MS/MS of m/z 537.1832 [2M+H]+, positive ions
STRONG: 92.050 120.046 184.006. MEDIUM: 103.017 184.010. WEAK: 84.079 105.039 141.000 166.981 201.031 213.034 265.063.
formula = C12H16N2O3S
fragments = 184.006 C7H6NO3S+, 120.046 C7H6NO+, 92.050 C6H6N+
smiles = CC1CC1CNS(=O)(=O)c1cccc(C(N)=O)c1
instrument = Bruker timsTOF Pro 2
collision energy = 60 eV
ccs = 226.6
